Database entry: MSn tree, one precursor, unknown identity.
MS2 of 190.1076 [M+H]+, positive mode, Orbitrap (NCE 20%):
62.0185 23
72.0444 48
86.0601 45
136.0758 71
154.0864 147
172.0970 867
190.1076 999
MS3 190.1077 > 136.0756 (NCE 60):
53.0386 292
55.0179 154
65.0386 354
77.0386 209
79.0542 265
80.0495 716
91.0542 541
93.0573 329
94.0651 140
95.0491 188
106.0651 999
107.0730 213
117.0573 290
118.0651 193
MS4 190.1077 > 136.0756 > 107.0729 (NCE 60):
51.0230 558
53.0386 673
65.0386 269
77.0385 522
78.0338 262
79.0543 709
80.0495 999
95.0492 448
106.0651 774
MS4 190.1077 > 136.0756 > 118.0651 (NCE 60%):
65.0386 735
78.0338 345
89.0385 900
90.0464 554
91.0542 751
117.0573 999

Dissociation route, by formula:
C8H16NO4+ -(H6O3)-> C8H10NO+ -(CHO)-> C7H9N+
C8H16NO4+ -(H6O3)-> C8H10NO+ -(H2O)-> C8H8N+
formula: C8H15NO4
class: Indolizidines
np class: Alkaloids > Lysine alkaloids > Indolizidine alkaloids
smiles: OC1CN2CCC(O)C2C(O)C1O
name: castanospermine
main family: Fabaceae
